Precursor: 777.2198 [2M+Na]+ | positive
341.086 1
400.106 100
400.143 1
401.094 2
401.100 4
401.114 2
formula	C19H15F4N3O
instrument	Bruker timsTOF Pro 2
collision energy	60 eV
ccs	257.2
